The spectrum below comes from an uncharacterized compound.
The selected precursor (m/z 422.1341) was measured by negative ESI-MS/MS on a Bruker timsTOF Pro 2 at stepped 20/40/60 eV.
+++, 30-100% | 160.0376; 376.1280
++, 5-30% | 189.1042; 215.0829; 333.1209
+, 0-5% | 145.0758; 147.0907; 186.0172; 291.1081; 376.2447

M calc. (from [M+HCOO]-): 422.1341 - 44.9982 = 377.1359 Da
Taking C19H18F3N3O2 from the 106 candidates at 10 ppm (+2.1 ppm error, RDBE 11).
The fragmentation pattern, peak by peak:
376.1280 C19H17F3N3O2-, loss of formic acid from the adduct (CH2O2)
215.0829 C12H11N2O2-, loss of C8H8F3NO2
160.0376 C7H5F3N-, loss of C13H14N2O4
145.0758 C9H9N2-, loss of C11H10F3NO4
Fragment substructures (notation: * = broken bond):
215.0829 *C(=O)N1CCc2c(cccc2NC(C)=O)C1
160.0376 *Nc1ccc(C(F)(F)F)cc1
145.0758 *Nc1cccc2c1CCN(*)C2
So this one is 5-acetamido-N-[4-(trifluoromethyl)phenyl]-1,2,3,4-tetrahydroisoquinoline-2-carboxamide, C19H18F3N3O2, with SMILES CC(=O)Nc1cccc2c1CCN(C(=O)Nc1ccc(C(F)(F)F)cc1)C2.
